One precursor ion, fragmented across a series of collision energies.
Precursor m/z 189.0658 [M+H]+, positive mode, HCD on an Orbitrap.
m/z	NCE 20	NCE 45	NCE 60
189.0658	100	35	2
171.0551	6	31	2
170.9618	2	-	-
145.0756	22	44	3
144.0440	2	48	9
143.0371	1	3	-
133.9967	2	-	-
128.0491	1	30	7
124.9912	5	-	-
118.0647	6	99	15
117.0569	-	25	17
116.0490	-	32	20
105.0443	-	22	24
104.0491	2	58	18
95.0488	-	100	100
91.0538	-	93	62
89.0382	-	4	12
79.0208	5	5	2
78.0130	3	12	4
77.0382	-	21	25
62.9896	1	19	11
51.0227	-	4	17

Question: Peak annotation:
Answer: 171.0551 C10H7N2O+; 145.0756 C9H9N2+; 128.0491 C9H6N+; 77.0382 C6H5+
Question: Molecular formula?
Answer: C10H8N2O2
Question: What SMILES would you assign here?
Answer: c1nn(-c2ccccc2)cc1C(=O)O
Question: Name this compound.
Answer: 1-Phenyl-1H-pyrazole-4-carboxylic acid
